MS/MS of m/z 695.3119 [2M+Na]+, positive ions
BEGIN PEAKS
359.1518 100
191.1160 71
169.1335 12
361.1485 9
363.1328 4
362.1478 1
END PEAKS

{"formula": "C16H24N4O2S", "fragments": "191.1160 C9H16N2NaO+; 169.1335 C9H17N2O+", "smiles": "CCCc1csc(NC(=O)N2CCCN(C(=O)C3CC3)CC2)n1", "instrument": "Bruker timsTOF Pro 2", "collision_energy": "40 eV", "ccs": "258.1"}
